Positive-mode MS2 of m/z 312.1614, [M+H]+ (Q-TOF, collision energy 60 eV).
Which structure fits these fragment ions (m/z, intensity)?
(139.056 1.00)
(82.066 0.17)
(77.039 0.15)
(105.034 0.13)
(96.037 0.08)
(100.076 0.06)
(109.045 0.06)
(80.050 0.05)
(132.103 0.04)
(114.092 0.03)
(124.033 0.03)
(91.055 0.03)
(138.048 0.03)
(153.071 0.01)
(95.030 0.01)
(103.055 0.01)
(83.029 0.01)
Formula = C16H22FNO4
Smiles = COc1ccc(CCC(=O)N2CC(OC)CC2CO)cc1F
